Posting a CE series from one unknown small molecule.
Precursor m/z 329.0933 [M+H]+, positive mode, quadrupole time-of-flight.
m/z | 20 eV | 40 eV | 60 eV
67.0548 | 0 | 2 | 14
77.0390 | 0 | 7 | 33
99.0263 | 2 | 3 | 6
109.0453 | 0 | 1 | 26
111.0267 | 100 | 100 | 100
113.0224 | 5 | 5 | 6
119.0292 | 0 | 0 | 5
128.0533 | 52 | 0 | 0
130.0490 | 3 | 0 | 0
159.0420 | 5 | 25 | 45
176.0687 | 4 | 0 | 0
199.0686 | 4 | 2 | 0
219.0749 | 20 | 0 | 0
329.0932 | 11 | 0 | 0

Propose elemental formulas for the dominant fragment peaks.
219.0749 C9H10F3N2O+; 159.0420 C8H6F3+; 128.0533 C6H10NS+; 111.0267 C6H7S+; 109.0453 C7H6F+; 77.0390 C6H5+
From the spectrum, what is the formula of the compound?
C15H15F3N2OS
What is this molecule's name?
3-[2-(thiophen-2-yl)ethyl]-1-{[3-(trifluoromethyl)phenyl]methyl}urea
Any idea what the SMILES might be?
O=C(NCCc1cccs1)NCc1cccc(C(F)(F)F)c1
